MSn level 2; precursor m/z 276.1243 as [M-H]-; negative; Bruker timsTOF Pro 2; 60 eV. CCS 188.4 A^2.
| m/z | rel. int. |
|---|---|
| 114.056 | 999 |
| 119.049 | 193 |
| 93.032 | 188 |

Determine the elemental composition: C15H19NO4. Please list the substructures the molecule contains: carboxylic acid, amide, methoxy, benzene ring, pyrrolidine. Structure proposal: c1(CCC(=O)N2CCC(C(=O)O)C2)cccc(OC)c1.
